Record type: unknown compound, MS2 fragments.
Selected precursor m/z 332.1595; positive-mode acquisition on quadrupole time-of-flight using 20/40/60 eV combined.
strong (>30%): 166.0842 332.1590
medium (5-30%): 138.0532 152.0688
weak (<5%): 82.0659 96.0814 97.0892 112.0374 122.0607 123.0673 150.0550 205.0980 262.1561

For [M+H]+ the neutral molecule weighs 332.1595 - 1.0073 = 331.1522.
44 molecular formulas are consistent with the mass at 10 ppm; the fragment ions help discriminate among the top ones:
C11H22N7O3P +0.1 ppm, 100%
C10H18FN9O3 +1.7 ppm, 100%
C17H21N3O4 -3.0 ppm, 100%
C15H20F3N3O2 +4.4 ppm, 100%
C13H17N9O2 +5.1 ppm, 100%
Both C15H20F3N3O2 and C17H21N3O4 annotate the same product ions, yet the formula is C15H20F3N3O2 (+4.4 ppm, RDBE 6).
Top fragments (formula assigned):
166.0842 C7H11F3N+, loss of C8H10N2O2
152.0688 C6H9F3N+, loss of C9H12N2O2
138.0532 C5H7F3N+, loss of C10H14N2O2
97.0892 C6H11N+, loss of C9H10F3N2O2
96.0814 C6H10N+, loss of C9H11F3N2O2
82.0659 C5H8N+, loss of C10H13F3N2O2
Pieces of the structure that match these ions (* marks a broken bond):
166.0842 *C1CCC(C(F)(F)F)N(C)C1
97.0892 *C1CCC(*)N(C)C1
96.0814 *C1CCC(*)N(C)C1
We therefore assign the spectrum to COc1cc(C(=O)NC2CCC(C(F)(F)F)N(C)C2)cc(C)n1, a compound of formula C15H20F3N3O2.
